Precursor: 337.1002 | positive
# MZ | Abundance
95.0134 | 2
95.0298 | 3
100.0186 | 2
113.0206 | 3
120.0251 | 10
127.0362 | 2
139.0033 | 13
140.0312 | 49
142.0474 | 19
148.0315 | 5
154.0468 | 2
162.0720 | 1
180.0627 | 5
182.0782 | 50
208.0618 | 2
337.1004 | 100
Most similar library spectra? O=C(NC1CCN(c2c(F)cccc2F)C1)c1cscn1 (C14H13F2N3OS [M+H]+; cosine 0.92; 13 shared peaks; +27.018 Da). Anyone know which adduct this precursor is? [M+H]+. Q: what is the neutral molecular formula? C16H14F2N2O4. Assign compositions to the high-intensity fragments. 182.0782 C10H10F2N+, 142.0474 C7H6F2N+, 140.0312 C7H4F2N+. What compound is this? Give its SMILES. c1(C(=O)O)ccc(C(=O)NC2CCN(c3c(F)cccc3F)C2)o1. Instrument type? Bruker timsTOF Pro 2. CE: 20/40/60 eV combined. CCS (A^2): 174.9.
